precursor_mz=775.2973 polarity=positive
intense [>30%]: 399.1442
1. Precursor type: [2M+Na]+
2. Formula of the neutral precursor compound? C21H20N4O3
3. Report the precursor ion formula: C42H40N8NaO6+
4. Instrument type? Bruker timsTOF Pro 2
5. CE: 60 eV
6. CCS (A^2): 271.0
